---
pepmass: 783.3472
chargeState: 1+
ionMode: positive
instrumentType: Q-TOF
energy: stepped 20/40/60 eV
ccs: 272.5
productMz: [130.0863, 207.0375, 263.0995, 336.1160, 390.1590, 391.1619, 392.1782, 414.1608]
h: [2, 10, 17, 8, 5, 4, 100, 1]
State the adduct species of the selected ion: [2M+H]+. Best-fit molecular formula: C20H23F2N3O3. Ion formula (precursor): C40H47F4N6O6+. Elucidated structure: CC(C)(C)n1cc(C(=O)N2CCC(C(=O)O)CC2)c(-c2ccc(F)cc2F)n1.
